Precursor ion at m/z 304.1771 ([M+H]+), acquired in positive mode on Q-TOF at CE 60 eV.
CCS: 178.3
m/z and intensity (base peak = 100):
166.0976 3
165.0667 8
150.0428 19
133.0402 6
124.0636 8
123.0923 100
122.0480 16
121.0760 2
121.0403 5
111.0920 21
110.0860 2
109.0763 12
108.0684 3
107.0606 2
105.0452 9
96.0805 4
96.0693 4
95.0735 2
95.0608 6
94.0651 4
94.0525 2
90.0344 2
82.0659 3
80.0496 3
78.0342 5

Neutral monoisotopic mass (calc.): 303.1695. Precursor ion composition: C15H22N5O2+. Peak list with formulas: 165.0667 C8H9N2O2+; 123.0923 C7H11N2+; 111.0920 C6H11N2+; 109.0763 C6H9N2+; 105.0452 C6H5N2+. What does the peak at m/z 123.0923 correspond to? C7H11N2+. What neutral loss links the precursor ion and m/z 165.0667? C7H13N3. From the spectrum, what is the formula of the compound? C15H21N5O2. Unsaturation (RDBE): 8. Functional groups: methoxy, urea, pyridine, pyrazole. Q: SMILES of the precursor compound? COc1ccc(NC(=O)NCc2c(C)nn(C)c2C)c(C)n1.
